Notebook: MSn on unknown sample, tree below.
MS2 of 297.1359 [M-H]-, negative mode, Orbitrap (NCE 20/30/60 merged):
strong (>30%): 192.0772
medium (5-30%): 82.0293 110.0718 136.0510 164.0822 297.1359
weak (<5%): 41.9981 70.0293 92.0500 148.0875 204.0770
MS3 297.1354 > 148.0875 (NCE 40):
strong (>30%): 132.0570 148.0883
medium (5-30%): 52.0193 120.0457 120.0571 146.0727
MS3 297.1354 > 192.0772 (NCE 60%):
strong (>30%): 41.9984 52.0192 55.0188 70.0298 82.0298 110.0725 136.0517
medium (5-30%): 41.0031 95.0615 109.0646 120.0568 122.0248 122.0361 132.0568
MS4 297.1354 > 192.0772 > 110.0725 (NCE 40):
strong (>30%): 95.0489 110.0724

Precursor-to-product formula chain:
C16H17N4O2- -(C8H7NO2)-> C8H10N3-
C16H17N4O2- -(C7H7N)-> C9H10N3O2- -(C4H2O2)-> C5H8N3-
{"formula": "C16H18N4O2", "smiles": "C1(C(=O)Nc2c(C)n[nH]c2C)CC(=O)N(c2ccccc2)C1"}
